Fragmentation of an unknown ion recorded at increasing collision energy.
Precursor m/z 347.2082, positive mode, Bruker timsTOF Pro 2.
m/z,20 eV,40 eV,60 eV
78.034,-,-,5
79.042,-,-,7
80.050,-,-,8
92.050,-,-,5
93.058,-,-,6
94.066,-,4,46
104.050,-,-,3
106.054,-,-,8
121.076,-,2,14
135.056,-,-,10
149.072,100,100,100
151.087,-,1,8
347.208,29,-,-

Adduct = [M+H]+
Formula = C18H26N4O3
Smiles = CN(C)c1ccc(C(=O)N2CCC(C3CCC(C(N)=O)O3)CC2)cn1
